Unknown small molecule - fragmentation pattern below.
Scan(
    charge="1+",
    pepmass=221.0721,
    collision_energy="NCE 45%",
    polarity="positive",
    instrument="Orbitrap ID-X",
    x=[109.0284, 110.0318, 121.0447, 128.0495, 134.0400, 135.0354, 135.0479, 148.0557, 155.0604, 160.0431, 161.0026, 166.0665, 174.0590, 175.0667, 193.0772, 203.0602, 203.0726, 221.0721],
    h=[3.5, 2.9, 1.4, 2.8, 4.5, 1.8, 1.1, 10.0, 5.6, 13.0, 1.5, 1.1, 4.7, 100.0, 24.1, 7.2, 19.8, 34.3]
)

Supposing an [M+H]+ ion, M works out to 221.0721 - 1.0073 = 220.0648 Da.
Got 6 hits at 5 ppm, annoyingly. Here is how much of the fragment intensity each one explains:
C11H9FN2O2 +0.1 ppm, 85%
C12H13O2P -2.2 ppm, 5%
C8H13ClF4 +2.9 ppm, 0%
C6H10ClFN6 +4.0 ppm, 5%
The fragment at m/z 155.0604 argues against C12H13O2P, since only C11H9FN2O2 gives a fit, namely C10H7N2+.
The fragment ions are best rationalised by C11H9FN2O2 (delta +0.1 ppm, RDBE 8).
Main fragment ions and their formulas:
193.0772 C10H10FN2O+, loss of carbon monoxide (CO)
175.0667 C10H8FN2+, loss of formic acid (or H2O + CO) (CH2O2)
174.0590 C10H7FN2+, loss of CH3O2
160.0431 C9H5FN2+, loss of C2H5O2
155.0604 C10H7N2+, loss of CH3FO2
Putative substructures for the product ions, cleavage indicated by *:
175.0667 *c1cc(F)cc2nc(C)c(C)nc12
174.0590 *c1cc(F)cc2nc(C)c(C)nc12
155.0604 *c1cc(*)c2nc(C)c(C)nc2c1
The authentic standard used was 7-fluoro-2,3-dimethylquinoxaline-5-carboxylic acid, C11H9FN2O2, SMILES Cc1nc2cc(F)cc(C(=O)O)c2nc1C.
